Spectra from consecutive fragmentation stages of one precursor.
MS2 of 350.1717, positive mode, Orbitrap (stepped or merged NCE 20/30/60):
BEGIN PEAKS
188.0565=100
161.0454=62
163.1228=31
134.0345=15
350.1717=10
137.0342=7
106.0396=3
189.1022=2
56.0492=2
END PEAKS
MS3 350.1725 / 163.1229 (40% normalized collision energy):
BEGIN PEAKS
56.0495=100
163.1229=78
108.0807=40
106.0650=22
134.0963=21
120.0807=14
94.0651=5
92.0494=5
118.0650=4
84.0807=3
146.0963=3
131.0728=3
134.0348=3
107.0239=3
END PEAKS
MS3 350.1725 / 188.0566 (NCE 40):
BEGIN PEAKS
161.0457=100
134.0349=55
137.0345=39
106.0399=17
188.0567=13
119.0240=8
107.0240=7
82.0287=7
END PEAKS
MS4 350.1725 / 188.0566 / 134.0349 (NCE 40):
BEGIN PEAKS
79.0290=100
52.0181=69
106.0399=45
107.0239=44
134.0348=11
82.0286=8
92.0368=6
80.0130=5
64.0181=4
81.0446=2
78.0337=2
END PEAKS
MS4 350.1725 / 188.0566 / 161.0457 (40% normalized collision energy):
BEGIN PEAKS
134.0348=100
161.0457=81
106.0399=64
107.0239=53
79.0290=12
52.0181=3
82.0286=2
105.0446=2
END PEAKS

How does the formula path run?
C18H20N7O+, minus C8H5N5O gives C10H15N2+
C18H20N7O+, minus C10H14N2 gives C8H6N5O+, minus C2H2N2 gives C6H4N3O+
C18H20N7O+, minus C10H14N2 gives C8H6N5O+, minus CHN gives C7H5N4O+
{"adduct": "[M+H]+", "formula": "C18H19N7O", "smiles": "O=C(Nc1ccc(-n2nccn2)nc1)N1CCC(c2cccnc2)CC1"}
